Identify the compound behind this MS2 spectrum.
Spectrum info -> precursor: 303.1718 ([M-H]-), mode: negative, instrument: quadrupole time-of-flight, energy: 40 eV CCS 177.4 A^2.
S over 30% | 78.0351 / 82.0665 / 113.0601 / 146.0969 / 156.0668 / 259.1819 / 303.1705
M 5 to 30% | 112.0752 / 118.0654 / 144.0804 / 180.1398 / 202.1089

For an [M-H]- ion, the uncharged species has mass 303.1718 + 1.0073 = 304.1791 Da.
Formula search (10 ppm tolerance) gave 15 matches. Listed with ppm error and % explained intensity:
C10H24N8OS -1.0 ppm, 82%
C17H24N2O3 +1.3 ppm, 100%
C10H21FN8O2 +6.3 ppm, 82%
C10H24N8OS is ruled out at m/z 259.1819, a fragment that C17H24N2O3 explains as C16H23N2O-.
Top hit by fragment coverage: C17H24N2O3 [+1.3 ppm, RDBE 7]
Working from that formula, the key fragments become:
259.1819 C16H23N2O-, loss of carbon dioxide (CO2)
156.0668 C7H10NO3-, loss of C10H13N
146.0969 C10H12N-, loss of C7H11NO3
113.0601 C6H9O2-, loss of C11H14N2O
82.0665 C5H8N-, loss of C12H15NO3
Possible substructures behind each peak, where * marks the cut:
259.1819 *C(CC(C)C)NC(=O)C1(c2cccnc2)CCCC1
156.0668 *C(=O)NC(CC(C)C)C(=O)O
146.0969 *C1(c2cccnc2)CCCC1
113.0601 *C(CC(C)C)C(=O)O
Formula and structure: C17H24N2O3; CC(C)CC(NC(=O)C1(c2cccnc2)CCCC1)C(=O)O
